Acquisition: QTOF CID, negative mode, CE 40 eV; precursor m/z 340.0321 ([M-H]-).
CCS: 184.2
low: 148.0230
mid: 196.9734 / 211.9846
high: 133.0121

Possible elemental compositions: C14H15NO5S2 (+0.6 ppm), C16H12N3O2PS (+1.7 ppm), C15H5F6N3 (+1.8 ppm), C19H13Cl2NO (+5.7 ppm), C9H8ClF4N7O (-6.2 ppm); 104 CHNOPSFCl formulas within 10 ppm
Elemental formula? C14H15NO5S2
Identify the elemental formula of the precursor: C14H14NO5S2-
Which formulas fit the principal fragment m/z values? 211.9846 C8H6NO2S2-; 196.9734 C8H5O2S2-; 133.0121 C8H5S-
Annotated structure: O=C(O)C(NS(=O)(=O)c1csc2ccccc12)C1CCOC1
Assigned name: 2-(1-benzothiophene-3-sulfonamido)-2-(oxolan-3-yl)acetic acid
